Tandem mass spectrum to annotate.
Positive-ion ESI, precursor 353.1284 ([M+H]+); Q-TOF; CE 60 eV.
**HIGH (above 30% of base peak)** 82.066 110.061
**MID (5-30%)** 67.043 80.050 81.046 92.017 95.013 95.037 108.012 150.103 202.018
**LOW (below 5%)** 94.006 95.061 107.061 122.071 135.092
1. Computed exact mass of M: 352.1205
2. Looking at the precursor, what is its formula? C15H21N4O4S+
3. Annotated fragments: 202.018 C7H8NO4S+; 110.061 C6H8NO+; 108.012 C2H6NO2S+; 95.013 C5H3O2+; 92.017 C2H6NOS+; 82.066 C5H8N+; 81.046 C4H5N2+; 80.050 C5H6N+
4. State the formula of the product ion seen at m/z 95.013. C5H3O2+
5. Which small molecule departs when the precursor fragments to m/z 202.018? C8H13N3
6. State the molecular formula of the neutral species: C15H20N4O4S
7. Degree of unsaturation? 8
8. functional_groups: amide, sulfonamide, piperidine, furan, pyrazole
9. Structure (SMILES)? CN(C)S(=O)(=O)c1cc(C(=O)N2CCCC(c3ccn[nH]3)C2)co1
